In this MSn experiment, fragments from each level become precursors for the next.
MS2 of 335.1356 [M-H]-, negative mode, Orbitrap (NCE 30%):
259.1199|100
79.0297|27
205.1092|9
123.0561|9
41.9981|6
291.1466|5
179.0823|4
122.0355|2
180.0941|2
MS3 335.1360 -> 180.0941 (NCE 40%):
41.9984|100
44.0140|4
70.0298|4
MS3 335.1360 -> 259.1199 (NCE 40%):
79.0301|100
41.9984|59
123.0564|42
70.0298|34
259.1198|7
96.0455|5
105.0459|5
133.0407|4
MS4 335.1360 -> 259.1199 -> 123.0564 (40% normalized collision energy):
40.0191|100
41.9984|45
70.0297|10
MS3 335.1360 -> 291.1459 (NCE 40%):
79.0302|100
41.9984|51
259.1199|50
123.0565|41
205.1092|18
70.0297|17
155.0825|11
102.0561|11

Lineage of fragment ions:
C15H19N4O5- -(C2H4O3)-> C13H15N4O2- -(C7H8N2O)-> C6H7N2O-
C15H19N4O5- -(CO2)-> C14H19N4O3-
Formula: C15H20N4O5
Smiles: COCCC(=O)N1CCC(NC(=O)c2cnc(C(=O)O)cn2)CC1
